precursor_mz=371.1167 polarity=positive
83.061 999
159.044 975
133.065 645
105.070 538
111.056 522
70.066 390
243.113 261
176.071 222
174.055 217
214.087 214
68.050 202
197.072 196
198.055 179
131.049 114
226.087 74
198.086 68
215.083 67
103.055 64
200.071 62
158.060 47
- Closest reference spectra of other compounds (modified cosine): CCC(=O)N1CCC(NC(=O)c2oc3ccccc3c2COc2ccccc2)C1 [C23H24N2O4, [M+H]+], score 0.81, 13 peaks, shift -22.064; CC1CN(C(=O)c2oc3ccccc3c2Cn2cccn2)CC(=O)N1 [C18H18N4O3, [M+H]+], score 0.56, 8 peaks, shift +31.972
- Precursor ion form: [M+H]+
- Neutral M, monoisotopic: 370.1084
- What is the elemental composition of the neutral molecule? C20H19ClN2O3
- For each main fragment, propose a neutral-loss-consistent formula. 243.113 C14H15N2O2+, 176.071 C10H10NO2+, 159.044 C10H7O2+, 133.065 C9H9O+, 111.056 C5H7N2O+, 105.070 C8H9+, 83.061 C4H7N2+, 70.066 C4H8N+
- Which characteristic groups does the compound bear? amide; secondary amine; benzene ring; pyrrolidine; furan; aryl chloride
- SMILES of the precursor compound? O=C(NC1CCNC1)c1oc2ccccc2c1COc1ccccc1Cl
- What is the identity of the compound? 3-[(2-chlorophenoxy)methyl]-N-(pyrrolidin-3-yl)-1-benzofuran-2-carboxamide
- MS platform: Bruker timsTOF Pro 2
- CE: 40 eV
- Collision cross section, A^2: 188.3
